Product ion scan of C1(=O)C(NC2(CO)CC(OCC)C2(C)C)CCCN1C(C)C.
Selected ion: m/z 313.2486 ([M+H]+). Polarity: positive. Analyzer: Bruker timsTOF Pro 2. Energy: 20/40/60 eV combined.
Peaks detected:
mz,intensity,formula
70.0662,4,C4H8N+
83.0864,5,C6H11+
93.0707,4,C7H9+
111.0812,13,C7H11O+
112.1130,23,C7H14N+
157.1341,55,C8H17N2O+
249.1967,12,C15H25N2O+
313.2489,100,C17H33N2O3+
CCS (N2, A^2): 177.3
